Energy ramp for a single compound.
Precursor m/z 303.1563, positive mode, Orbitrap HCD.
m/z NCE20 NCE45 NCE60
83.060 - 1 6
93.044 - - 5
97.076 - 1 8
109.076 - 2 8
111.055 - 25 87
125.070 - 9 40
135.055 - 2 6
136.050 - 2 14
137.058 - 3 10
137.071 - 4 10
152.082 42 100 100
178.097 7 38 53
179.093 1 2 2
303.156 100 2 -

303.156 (C14H19N6O2+) dominates at low energy and 152.082 (C7H10N3O+) at high energy.
adduct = [M+H]+
fragments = 178.097 C9H12N3O+; 152.082 C7H10N3O+; 137.071 C7H9N2O+; 136.050 C6H6N3O+; 111.055 C5H7N2O+
formula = C14H18N6O2
smiles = COc1cc(N2CCN(c3nccn(C)c3=O)CC2)ncn1
name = 3-[4-(6-methoxypyrimidin-4-yl)piperazin-1-yl]-1-methyl-1,2-dihydropyrazin-2-one
